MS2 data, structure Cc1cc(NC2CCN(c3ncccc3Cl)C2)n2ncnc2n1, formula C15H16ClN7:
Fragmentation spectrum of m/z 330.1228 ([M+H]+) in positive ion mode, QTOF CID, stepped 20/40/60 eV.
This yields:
1) 330.1236/100
2) 181.0532/84
3) 179.0373/7
4) 166.0294/24
5) 165.0217/5
6) 153.0219/23
7) 150.0780/13
8) 145.0769/9
9) 139.0062/7
10) 131.0605/5
11) 111.9951/40
12) 109.0511/7
Collision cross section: 174.3
